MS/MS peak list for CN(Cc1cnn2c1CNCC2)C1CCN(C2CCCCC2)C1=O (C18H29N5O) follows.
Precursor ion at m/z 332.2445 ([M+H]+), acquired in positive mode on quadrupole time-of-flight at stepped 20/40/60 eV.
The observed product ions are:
105.046|2% = C6H5N2+, 107.061|91% = C6H7N2+, 136.088|100% = C7H10N3+, 209.166|21% = C12H21N2O+
CCS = 252.5
